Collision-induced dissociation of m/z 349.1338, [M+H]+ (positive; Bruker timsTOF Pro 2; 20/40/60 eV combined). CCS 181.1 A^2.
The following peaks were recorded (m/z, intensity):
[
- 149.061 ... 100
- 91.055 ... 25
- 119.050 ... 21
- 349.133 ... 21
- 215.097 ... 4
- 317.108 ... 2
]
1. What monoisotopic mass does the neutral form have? 348.1256
2. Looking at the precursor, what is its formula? C16H21N4O3S+
3. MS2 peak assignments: 215.097 C8H15N4OS+; 149.061 C9H9O2+; 119.050 C8H7O+; 91.055 C7H7+
4. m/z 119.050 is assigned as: C8H7O+
5. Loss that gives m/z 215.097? C8H6O2
6. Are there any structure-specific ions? 91.055 = benzyl/tropylium
7. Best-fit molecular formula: C16H20N4O3S
8. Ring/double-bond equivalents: 9
9. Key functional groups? ester, methoxy, aniline nitrogen, thioether, benzene ring, morpholine
10. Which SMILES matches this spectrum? COC(=O)c1ccccc1CSc1nnc(N2CCOCC2)n1C
